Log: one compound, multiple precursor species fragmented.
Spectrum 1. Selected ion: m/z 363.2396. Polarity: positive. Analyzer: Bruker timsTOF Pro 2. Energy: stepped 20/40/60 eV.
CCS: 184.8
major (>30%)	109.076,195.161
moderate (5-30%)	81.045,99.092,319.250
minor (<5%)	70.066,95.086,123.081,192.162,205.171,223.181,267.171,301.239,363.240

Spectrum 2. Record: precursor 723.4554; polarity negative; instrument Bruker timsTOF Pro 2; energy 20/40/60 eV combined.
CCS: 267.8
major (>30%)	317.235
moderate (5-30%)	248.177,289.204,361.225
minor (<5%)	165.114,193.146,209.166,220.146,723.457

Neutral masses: 362.2323 from 363.2396 as [M+H]+; 362.2313 from 723.4554 as [2M-H]-.
{"formula": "C19H30N4O3", "fragments": "from the [M+H]+ precursor, 319.250 C18H31N4O+, 195.161 C10H19N4+, 109.076 C6H9N2+, 99.092 C5H11N2+, 81.045 C4H5N2+", "smiles": "c1cnc(CN2CCN(C(=O)C3(C(=O)O)CCCCCC3)CC2)n1CC", "name": "1-{4-[(1-ethyl-1H-imidazol-2-yl)methyl]piperazine-1-carbonyl}cycloheptane-1-carboxylic acid"}
